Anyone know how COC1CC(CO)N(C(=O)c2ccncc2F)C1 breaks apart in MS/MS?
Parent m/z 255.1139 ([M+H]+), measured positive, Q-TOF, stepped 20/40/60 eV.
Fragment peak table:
m/z	intensidad	asignación
255.115	100	C12H16FN2O3+
124.020	69	C6H3FNO+
96.025	39	C5H3FN+
237.104	26	C12H14FN2O2+
98.040	23	C5H5FN+
223.089	18	C11H12FN2O2+
197.073	10	C9H10FN2O2+
82.065	9	C5H8N+
76.019	9	C5H2N+
205.078	7	C11H10FN2O+
189.103	4
141.046	3	C6H6FN2O+
179.062	3	C9H8FN2O+
69.014	3
